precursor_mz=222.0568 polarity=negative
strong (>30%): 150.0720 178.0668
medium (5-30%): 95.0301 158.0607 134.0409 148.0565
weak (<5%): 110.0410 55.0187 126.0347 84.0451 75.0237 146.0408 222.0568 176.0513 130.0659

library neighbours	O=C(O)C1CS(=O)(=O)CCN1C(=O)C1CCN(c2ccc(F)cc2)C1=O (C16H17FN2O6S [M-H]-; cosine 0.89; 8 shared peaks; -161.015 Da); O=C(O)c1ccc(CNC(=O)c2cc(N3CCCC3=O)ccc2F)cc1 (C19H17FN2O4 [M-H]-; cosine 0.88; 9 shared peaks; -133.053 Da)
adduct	[M-H]-
candidate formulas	C9H12F3NS (-0.8 ppm), C8H15Cl2N3 (-1.0 ppm), C11H10FNO3 (-1.8 ppm), C6H11ClFN5O (+2.1 ppm), C5H11FN5O2P (+2.9 ppm); 7 CHNOPSFCl formulas within 5 ppm
formula	C11H10FNO3
fragments	178.0668 C10H9FNO-, 150.0720 C9H9FN-, 95.0301 C6H4F-
rdbe	7
smiles	O=C(O)c1cc(N2CCCC2=O)ccc1F
instrument	Orbitrap ID-X, MSn scans merged into one pseudo-MS2
collision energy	stepped or merged NCE 15/20/40/60
